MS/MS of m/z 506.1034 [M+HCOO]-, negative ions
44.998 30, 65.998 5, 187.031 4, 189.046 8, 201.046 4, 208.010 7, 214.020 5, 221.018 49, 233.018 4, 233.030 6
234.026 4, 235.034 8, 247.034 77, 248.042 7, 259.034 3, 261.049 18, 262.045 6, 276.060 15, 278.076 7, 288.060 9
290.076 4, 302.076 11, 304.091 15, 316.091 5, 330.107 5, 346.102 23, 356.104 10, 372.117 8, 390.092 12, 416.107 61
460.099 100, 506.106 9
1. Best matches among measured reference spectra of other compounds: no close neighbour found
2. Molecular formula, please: C21H20FN3O6S
3. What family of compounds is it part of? Quinolines and derivatives / Quinoline carboxylic acids
4. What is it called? Prulifloxacin
5. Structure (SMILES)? Cc1oc(=O)oc1CN1CCN(c2cc3c(cc2F)c(=O)c(C(=O)O)c2n3C(C)S2)CC1
6. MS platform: Orbitrap ID-X, MSn scans merged into one pseudo-MS2
7. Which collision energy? stepped or merged NCE 15/20/40/60
